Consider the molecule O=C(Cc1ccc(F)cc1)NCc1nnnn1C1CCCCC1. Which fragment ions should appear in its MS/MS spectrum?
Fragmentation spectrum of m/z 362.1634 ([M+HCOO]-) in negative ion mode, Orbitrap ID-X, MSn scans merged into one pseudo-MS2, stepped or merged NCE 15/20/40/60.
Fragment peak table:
strong (>30%): 42.0096 123.0928 316.1572
medium (5-30%): 40.0066 41.0144 44.9977 98.0472 109.0460 234.0797
weak (<5%): 121.0772 164.0518
